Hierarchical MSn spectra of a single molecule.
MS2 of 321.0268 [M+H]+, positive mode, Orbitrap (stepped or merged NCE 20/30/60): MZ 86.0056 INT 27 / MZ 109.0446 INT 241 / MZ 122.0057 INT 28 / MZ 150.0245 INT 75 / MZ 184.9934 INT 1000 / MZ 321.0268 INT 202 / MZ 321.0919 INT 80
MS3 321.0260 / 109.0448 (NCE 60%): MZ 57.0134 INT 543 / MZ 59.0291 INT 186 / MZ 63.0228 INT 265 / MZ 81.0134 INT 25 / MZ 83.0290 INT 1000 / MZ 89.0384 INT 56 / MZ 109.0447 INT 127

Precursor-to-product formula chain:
C15H11ClFN2OS+, minus C8H5ClN2OS gives C7H6F+
Question: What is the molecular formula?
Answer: C15H10ClFN2OS
Question: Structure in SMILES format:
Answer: O=C(Cc1ccc(F)cc1)Nc1nc2c(Cl)cccc2s1
